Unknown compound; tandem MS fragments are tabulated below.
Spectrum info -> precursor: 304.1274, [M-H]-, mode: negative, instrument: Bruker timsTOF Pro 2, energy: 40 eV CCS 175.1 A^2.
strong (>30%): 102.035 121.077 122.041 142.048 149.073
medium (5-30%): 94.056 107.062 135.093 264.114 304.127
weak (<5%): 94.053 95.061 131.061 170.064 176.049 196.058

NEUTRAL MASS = 305.1340
PRECURSOR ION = C16H16F2N3O-
FRAGMENTS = 264.114 C16H14N3O-, 149.073 C8H9N2O-, 142.048 C7H6F2N-, 135.093 C8H11N2-, 122.041 C7H5FN-, 121.077 C7H9N2-, 102.035 C7H4N-, 94.053 C5H6N2-
FORMULA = C16H17F2N3O
GROUPS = amide, benzene ring, imidazole
SMILES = Cc1ncc2n1CC(C(=O)Nc1cccc(C(F)F)c1)CC2
